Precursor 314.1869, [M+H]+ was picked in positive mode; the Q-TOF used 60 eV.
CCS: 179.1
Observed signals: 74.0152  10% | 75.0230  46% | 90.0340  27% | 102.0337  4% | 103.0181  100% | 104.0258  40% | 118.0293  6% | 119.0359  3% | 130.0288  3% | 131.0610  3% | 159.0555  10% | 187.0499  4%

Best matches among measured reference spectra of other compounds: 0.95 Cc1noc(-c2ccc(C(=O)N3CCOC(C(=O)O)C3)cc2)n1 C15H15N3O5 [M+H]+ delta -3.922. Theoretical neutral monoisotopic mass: 313.1790. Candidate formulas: C18H23N3O2 (+1.9 ppm), C8H21F2N9O2 (+3.2 ppm), C15H27ClF3N (+3.9 ppm), C12H28ClN3O4 (+8.9 ppm); 26 CHNOPSFCl formulas within 10 ppm. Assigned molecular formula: C18H23N3O2. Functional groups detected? amide; benzene ring. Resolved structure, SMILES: Cc1noc(-c2ccc(C(=O)N(C3CC3)C(C)C(C)C)cc2)n1. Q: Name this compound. N-cyclopropyl-4-(3-methyl-1,2,4-oxadiazol-5-yl)-N-(3-methylbutan-2-yl)benzamide.
